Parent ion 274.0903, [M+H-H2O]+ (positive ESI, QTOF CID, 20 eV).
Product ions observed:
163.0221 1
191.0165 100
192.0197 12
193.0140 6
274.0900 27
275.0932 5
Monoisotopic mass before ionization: 291.0929. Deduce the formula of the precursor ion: C15H16NO2S+. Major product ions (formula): 191.0165 C10H7O2S+. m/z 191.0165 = C10H7O2S+. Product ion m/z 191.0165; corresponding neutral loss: C5H9N. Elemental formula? C15H17NO3S. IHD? 8. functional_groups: amide, alcohol, furan, thiophene. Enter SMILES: Cc1ccc(-c2ccc(C(=O)NCC3(CO)CC3)s2)o1. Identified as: N-{[1-(hydroxymethyl)cyclopropyl]methyl}-5-(5-methylfuran-2-yl)thiophene-2-carboxamide.
